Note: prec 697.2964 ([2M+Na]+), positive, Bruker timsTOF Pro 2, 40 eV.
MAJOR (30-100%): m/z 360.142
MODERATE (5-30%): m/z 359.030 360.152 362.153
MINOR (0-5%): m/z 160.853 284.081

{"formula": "C18H19N5O2", "smiles": "CC(C(=O)N1CC(=O)Nc2ccccc21)N1CCc2cncnc2C1", "name": "4-(2-{5H,6H,7H,8H-pyrido[3,4-d]pyrimidin-7-yl}propanoyl)-1,2,3,4-tetrahydroquinoxalin-2-one"}
